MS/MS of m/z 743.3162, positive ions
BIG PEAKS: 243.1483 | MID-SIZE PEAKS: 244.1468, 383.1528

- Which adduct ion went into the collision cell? [2M+Na]+
- Anyone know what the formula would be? C18H24N4O2S
- Annotated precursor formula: C36H48N8NaO4S2+
- What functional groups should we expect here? alcohol; tertiary amine; urea; benzene ring; pyrrolidine; thiazole
- Canonical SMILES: C1CC(O)(CN(C)C(=O)Nc2ncc(C)s2)CN1Cc1ccccc1
- Instrument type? Bruker timsTOF Pro 2
- Collision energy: 40 eV
- CCS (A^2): 280.5
